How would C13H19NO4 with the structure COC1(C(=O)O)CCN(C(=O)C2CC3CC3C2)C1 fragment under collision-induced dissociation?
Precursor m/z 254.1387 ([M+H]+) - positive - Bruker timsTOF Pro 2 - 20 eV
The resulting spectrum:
strong (>30%): 81.070 146.082 254.139
medium (5-30%): 100.076 144.066 172.062
weak (<5%): 79.054
